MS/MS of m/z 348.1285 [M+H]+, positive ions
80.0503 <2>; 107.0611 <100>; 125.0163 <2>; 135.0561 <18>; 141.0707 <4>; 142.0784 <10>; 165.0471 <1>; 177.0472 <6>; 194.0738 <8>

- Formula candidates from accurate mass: C10H17F4N5O4 (-1.3 ppm), C15H22FNO5S (+2.7 ppm), C11H21F3N3O4P (-2.7 ppm), C18H19ClFN3O (+3.3 ppm), C12H26FNO5S2 (-7.0 ppm); 71 CHNOPSFCl formulas within 10 ppm
- Formula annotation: C18H19ClFN3O
- Molecular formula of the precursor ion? C18H20ClFN3O+
- Please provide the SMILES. C(C)(C(=O)N1CCC(F)(c2ccccc2Cl)CC1)c1ncccn1
- Instrument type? Bruker timsTOF Pro 2
- Energy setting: 40 eV
- CCS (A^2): 177.0
